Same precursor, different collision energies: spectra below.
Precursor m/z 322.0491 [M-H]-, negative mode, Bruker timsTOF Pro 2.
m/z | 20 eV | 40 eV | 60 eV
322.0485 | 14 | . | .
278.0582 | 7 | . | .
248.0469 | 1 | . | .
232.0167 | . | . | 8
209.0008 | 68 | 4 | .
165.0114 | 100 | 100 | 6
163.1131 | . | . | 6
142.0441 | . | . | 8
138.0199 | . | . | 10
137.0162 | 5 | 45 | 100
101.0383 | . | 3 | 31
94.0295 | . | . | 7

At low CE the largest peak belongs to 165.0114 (C9H6ClO-); by high CE, 137.0162 (C8H6Cl-) is largest.
fragments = 165.0114 C9H6ClO-; 137.0162 C8H6Cl-; 101.0383 C8H5-
formula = C15H14ClNO5
smiles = Cc1c(C(=O)N2CCOCC2C(=O)O)oc2c(Cl)cccc12
